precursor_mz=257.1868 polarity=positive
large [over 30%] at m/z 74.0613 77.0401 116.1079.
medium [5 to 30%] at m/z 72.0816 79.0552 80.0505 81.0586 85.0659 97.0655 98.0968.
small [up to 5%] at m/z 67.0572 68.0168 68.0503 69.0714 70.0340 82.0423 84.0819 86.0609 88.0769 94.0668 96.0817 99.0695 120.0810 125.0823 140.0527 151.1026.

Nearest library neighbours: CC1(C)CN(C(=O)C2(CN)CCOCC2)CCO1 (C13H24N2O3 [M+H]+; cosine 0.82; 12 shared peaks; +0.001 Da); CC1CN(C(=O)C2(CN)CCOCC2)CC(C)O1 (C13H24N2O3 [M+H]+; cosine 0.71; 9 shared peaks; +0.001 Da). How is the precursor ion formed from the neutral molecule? [M+H]+. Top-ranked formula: C13H24N2O3. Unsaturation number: 3. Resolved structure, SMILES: CCC1CN(C(=O)C2(CN)CCOCC2)CCO1. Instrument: Bruker timsTOF Pro 2. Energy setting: 60 eV. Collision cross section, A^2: 162.2.
